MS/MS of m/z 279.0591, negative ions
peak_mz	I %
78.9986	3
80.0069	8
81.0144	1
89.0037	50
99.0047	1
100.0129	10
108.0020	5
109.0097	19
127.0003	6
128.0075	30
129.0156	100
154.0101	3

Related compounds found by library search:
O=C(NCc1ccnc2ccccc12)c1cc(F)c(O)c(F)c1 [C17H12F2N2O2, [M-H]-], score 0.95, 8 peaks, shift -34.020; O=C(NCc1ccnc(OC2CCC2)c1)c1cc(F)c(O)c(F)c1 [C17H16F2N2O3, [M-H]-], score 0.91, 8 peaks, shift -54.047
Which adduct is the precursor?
[M-H]-
Q: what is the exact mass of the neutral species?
280.0659
Molecular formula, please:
C13H10F2N2O3
Main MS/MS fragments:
129.0156 C6H3F2O-; 128.0075 C6H2F2O-; 109.0097 C6H2FO-; 100.0129 C5H2F2-; 89.0037 C6HO-
The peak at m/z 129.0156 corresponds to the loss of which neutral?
C7H6N2O2
Functional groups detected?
amide; phenol; benzene ring; pyridine; aryl fluoride
Structure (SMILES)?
Cc1cc(NC(=O)c2cc(F)c(O)c(F)c2)c[nH]c1=O
Known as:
3,5-difluoro-4-hydroxy-N-(5-methyl-6-oxo-1,6-dihydropyridin-3-yl)benzamide
Instrument:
Bruker timsTOF Pro 2
Energy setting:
60 eV
Collision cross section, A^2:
164.2
